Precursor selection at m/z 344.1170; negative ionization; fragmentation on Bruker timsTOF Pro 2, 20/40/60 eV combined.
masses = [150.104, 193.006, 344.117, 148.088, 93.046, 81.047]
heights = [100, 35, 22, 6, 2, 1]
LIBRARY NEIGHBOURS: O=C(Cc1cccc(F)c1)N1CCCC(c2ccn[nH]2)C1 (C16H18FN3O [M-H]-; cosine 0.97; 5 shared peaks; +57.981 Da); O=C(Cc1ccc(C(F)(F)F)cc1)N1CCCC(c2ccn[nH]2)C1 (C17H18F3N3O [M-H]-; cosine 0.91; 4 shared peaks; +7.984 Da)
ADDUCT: [M-H]-
CANDIDATE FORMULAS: C18H20ClN3O2 (-0.4 ppm), C15H20FNO7 (+5.5 ppm), C11H25ClN3O5P (+6.5 ppm), C14H24N3O3PS (-9.6 ppm); 63 CHNOPSFCl formulas within 10 ppm
FORMULA: C18H20ClN3O2
FRAGMENTS: 193.006 C10H6ClO2-; 150.104 C8H12N3-; 148.088 C8H10N3-
SMILES: O=C(Cc1cc(Cl)cc2c1OCC2)N1CCCC(c2ncc[nH]2)C1
